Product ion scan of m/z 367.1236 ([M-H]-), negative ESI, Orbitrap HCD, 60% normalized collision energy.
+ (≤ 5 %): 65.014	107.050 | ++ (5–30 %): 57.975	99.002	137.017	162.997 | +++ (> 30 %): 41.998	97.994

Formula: C19H20N4O2S
Diagnostic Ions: 41.998 = cyanate
Smiles: N1(C(=O)Cc2csc3nccn23)CCCNC(=O)C1Cc1ccccc1
